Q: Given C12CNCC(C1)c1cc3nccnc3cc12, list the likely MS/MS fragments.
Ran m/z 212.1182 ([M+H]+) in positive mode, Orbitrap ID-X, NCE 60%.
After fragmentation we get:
42.034=6, 44.049=100, 115.054=10, 141.070=13, 159.080=10, 168.068=76, 169.076=63, 180.068=20, 181.076=9, 182.084=7, 183.092=36, 195.092=16
